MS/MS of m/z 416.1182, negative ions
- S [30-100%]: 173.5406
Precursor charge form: [M+Cl]-
Candidate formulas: C21H20FN3O3 (-0.2 ppm), C16H20F5N3O2 (+3.2 ppm), C11H21F2N9O2S (-5.0 ppm); 47 CHNOPSFCl formulas within 5 ppm
Assigned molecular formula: C21H20FN3O3
Instrument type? Orbitrap ID-X
Collision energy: NCE 15/20/60 merged
